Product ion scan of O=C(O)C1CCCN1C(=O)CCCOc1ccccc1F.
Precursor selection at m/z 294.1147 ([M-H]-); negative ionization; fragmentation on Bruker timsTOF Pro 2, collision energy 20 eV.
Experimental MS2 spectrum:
strong (>30%): 294.1146 [C15H17FNO4-] 114.0558 [C5H8NO2-] 111.0245
medium (5-30%): 182.0821 [C9H12NO3-]
Ion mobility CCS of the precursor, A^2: 246.7
